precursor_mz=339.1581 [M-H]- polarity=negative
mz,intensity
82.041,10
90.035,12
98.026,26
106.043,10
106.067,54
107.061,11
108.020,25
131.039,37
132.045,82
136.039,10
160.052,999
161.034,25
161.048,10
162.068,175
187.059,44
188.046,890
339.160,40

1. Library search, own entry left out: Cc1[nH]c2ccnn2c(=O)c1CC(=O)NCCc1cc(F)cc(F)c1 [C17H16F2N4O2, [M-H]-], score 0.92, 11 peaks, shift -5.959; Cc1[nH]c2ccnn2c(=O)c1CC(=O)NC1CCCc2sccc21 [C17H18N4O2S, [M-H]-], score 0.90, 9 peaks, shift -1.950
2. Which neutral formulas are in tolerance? C19H23F3O2 (+1.1 ppm), C17H20N6O2 (+1.8 ppm), C9H25ClN10S (-5.6 ppm), C14H26F2N2O3S (+6.3 ppm), C15H19F3N6 (+9.0 ppm); 49 CHNOPSFCl formulas within 10 ppm
3. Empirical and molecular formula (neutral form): C17H20N6O2
4. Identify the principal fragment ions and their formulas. 188.046 C9H6N3O2-; 162.068 C8H8N3O-; 160.052 C8H6N3O-
5. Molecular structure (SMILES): Cc1cccc(NCCNC(=O)Cc2c(C)[nH]c3ccnn3c2=O)n1
6. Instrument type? Bruker timsTOF Pro 2
7. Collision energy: 40 eV
8. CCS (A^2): 179.4
